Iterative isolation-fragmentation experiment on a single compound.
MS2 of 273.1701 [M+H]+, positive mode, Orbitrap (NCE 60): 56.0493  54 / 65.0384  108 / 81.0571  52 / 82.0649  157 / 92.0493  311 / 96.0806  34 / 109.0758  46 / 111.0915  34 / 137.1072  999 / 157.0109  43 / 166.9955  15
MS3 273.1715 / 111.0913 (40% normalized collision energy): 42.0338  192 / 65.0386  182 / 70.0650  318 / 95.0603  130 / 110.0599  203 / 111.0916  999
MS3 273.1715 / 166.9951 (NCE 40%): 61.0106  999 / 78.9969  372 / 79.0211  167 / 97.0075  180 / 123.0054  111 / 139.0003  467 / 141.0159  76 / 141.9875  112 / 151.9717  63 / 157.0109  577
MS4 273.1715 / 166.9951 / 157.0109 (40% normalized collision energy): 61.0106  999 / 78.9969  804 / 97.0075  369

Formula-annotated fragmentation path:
C15H21N4O+, minus C9H10N2O gives C6H11N2+
Q: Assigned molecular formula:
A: C15H20N4O
Q: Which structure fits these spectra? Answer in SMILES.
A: Cc1nn(C)c(C)c1C(C)C(=O)NCc1cccnc1
